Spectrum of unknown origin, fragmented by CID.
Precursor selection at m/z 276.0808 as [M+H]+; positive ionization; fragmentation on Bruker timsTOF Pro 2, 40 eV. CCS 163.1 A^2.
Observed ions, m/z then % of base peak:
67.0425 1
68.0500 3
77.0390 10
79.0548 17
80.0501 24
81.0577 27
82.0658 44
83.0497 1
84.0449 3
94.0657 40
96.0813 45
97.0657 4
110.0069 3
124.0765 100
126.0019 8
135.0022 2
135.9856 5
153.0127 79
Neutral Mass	275.0728
Formula	C13H13N3O2S
Smiles	CC(C)c1cnc(Cn2cnc3ccsc3c2=O)o1
